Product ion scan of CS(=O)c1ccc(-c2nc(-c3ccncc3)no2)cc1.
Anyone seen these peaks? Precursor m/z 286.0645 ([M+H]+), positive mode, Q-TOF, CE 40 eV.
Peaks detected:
223.0746 999 C13H9N3O+
121.0400 374
271.0414 215 C13H9N3O2S+
